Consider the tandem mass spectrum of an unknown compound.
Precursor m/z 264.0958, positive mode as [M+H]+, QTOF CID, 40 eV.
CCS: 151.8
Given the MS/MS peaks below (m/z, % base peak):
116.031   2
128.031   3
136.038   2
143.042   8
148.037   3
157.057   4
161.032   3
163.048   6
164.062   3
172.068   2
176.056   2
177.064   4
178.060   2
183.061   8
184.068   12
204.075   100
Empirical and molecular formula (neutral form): C10H12F3N3O2. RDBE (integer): 5. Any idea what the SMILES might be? Cc1cc(C(F)(F)F)nc(N(C)CCC(=O)O)n1.
